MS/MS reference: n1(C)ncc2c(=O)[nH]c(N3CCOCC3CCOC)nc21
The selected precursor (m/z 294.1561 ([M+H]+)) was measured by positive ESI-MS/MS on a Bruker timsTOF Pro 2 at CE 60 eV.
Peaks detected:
BEGIN PEAKS
"94.040","94"
"107.025","115"
"121.052","146"
"122.059","109"
"124.052","354"
"149.046","1000"
"178.073","111"
"190.073","108"
END PEAKS
